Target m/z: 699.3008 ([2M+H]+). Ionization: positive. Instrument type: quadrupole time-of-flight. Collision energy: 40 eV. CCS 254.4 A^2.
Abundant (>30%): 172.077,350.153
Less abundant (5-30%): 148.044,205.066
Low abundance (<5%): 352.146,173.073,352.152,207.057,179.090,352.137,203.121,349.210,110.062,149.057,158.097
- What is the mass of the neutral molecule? 349.1460
- Provide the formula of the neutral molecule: C17H23N3O3S
- Which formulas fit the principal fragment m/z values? 350.153 C17H24N3O3S+, 172.077 C11H10NO+, 148.044 C5H10NO2S+
- Resolved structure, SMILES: CNS(=O)(=O)C1CCN(C(=O)c2cc3c(C)cc(C)cc3[nH]2)CC1
- Name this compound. 1-(4,6-dimethyl-1H-indole-2-carbonyl)-N-methylpiperidine-4-sulfonamide
